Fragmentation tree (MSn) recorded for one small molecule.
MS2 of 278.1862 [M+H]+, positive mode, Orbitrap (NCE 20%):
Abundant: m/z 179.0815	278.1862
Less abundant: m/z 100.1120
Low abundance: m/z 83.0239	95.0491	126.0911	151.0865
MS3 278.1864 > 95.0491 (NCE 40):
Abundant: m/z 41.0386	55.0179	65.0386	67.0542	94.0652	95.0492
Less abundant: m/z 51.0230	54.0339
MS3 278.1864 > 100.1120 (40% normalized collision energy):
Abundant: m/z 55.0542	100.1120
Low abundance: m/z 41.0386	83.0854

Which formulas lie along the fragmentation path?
C15H24N3O2+ -(C9H17N3O)-> C6H7O+
C15H24N3O2+ -(C9H10N2O2)-> C6H14N+
Q: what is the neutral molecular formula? C15H23N3O2. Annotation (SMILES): Cc1noc(C2C(C(=O)N3CCCCCC3)C2(C)C)n1.
